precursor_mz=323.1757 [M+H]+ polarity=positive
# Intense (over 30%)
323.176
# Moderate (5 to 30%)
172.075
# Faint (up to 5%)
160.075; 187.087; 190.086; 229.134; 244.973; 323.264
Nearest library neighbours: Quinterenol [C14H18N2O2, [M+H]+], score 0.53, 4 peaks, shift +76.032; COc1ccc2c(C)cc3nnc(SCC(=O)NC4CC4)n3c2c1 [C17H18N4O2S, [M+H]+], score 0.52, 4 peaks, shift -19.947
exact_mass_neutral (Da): 322.1681
Which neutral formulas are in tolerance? C12H24ClFN6O (0.0 ppm), C20H22N2O2 (+0.9 ppm), C13H22N8S (-1.2 ppm), C17H23FN2O3 (-2.6 ppm), C19H27ClO2 (-4.8 ppm); 16 CHNOPSFCl formulas within 5 ppm
Elemental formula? C20H22N2O2
SMILES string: Cc1ccc2[nH]c(CNCCCOc3ccccc3)cc(=O)c2c1
MS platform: Orbitrap ID-X
CE: NCE 20
